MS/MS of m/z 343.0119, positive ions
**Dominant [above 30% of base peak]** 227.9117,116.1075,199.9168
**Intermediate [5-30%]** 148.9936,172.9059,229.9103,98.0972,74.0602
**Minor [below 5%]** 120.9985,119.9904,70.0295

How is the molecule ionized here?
[M+H]+
Proposed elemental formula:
C13H15BrN2O2S
Which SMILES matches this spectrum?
CCC1CN(C(=O)c2cc3cc(Br)sc3[nH]2)CCO1
Instrument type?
Bruker timsTOF Pro 2
Which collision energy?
40 eV
Collision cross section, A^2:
173.4
